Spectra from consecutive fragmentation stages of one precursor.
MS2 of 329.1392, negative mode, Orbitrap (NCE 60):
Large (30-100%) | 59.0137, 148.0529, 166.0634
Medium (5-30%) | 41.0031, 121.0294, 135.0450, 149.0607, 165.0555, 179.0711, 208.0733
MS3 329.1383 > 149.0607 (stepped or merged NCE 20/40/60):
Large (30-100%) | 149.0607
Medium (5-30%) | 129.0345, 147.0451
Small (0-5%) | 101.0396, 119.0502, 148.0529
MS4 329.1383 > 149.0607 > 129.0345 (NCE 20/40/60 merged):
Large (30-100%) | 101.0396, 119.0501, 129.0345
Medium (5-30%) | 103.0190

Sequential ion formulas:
C19H21O5- -(C10H12O3)-> C9H9O2- -(H4O)-> C9H5O-
Q: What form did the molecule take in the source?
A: [M-H]-
Q: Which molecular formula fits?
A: C19H22O5
Q: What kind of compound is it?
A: Benzenoids > Phenols > Methoxyphenols
Q: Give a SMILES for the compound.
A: COc1cc(CCCOC(=O)CCc2ccc(O)cc2)ccc1O
Q: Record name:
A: 3-(4-hydroxy-3-methoxyphenyl)propyl 3-(4-hydroxyphenyl)propanoate
Q: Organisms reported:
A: Dendrobium plicatile
